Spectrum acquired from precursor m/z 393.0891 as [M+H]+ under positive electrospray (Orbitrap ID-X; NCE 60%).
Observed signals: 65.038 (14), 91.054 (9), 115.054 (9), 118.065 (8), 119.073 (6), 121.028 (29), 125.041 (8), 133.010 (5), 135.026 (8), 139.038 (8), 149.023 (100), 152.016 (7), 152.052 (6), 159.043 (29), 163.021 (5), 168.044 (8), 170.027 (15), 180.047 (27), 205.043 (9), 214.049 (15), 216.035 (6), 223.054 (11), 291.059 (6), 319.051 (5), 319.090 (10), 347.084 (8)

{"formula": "C21H16N2O4S", "smiles": "c12sc3nc(-c4ccc(-c5cccc(C(=O)O)c5)o4)[nH]c(=O)c3c1CCCC2"}
